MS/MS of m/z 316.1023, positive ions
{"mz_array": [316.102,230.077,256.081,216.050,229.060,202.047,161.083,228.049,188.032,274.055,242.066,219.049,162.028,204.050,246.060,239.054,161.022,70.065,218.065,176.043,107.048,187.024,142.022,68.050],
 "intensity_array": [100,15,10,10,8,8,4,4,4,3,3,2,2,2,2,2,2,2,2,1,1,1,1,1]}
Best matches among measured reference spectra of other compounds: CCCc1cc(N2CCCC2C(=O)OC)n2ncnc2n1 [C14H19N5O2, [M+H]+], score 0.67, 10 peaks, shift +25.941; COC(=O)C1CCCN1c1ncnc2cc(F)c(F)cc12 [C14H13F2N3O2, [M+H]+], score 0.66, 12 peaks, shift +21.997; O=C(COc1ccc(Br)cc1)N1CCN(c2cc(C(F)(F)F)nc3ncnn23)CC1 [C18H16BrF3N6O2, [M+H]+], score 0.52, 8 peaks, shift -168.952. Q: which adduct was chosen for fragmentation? [M+H]+. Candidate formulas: C12H12F3N5O2 (+2.3 ppm), C14H18FNO4S (+3.1 ppm), C18H10FN5 (+9.5 ppm); 45 CHNOPSFCl formulas within 10 ppm. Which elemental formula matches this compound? C12H12F3N5O2. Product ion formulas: 256.081 C10H9F3N5+; 228.049 C8H5F3N5+; 216.050 C7H5F3N5+. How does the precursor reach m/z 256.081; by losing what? C2H4O2. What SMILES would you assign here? COC(=O)C1CCCN1c1cc(C(F)(F)F)nc2ncnn12. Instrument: Bruker timsTOF Pro 2. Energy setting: stepped 20/40/60 eV. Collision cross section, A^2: 163.6.
